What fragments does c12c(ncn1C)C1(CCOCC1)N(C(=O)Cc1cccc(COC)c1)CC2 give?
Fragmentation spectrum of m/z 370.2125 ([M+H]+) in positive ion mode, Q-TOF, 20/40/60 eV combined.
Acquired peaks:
HIGH (> 30 %): 340.203 [C20H26N3O2+] 370.214 [C21H28N3O3+]
MID (5–30 %): 105.071 [C8H9+] 120.082 [C8H10N+] 133.077 [C8H9N2+] 146.085 [C9H10N2+] 147.092 [C9H11N2+] 149.108 [C9H13N2+] 161.108 [C10H13N2+] 173.108 [C11H13N2+] 308.177 [C19H22N3O+] 352.203 [C21H26N3O2+]
Ion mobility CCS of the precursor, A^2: 184.7
